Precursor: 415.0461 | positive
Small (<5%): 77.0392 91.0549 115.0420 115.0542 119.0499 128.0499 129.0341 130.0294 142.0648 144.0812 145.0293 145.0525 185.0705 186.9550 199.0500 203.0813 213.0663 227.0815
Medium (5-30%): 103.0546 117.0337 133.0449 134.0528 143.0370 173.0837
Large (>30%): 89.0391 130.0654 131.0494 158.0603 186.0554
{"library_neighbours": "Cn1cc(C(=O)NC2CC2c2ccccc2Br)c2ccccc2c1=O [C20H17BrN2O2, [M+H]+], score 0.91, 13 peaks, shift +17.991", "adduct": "[M+H]+", "neutral_mass": "414.0379", "formula": "C20H16BrFN2O2", "rdbe": "13", "smiles": "Cn1cc(C(=O)NC2CC2c2ccc(Br)c(F)c2)c2ccccc2c1=O", "instrument": "Bruker timsTOF Pro 2", "collision_energy": "60 eV", "ccs": "177.4"}
